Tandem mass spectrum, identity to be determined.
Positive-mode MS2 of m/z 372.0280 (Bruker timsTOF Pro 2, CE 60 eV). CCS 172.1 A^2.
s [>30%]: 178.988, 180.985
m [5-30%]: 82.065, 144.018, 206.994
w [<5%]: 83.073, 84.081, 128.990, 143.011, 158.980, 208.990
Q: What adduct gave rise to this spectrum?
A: [M+H]+
Q: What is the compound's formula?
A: C13H13ClF3NO4S
Q: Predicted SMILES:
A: O=C(O)C1CCN(S(=O)(=O)c2ccc(Cl)c(C(F)(F)F)c2)CC1
